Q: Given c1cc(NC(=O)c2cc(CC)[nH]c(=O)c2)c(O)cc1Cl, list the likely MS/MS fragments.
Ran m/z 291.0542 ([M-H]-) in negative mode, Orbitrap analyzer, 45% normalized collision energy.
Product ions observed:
# > 30 %
167.986 [C7H3ClNO2-]
# 5–30 %
273.045 [C14H10ClN2O2-] 132.009 [C7H2NO2-] 122.061 [C7H8NO-]
# ≤ 5 %
151.991 [C7H3ClNO-] 41.998 [CNO-] 192.023
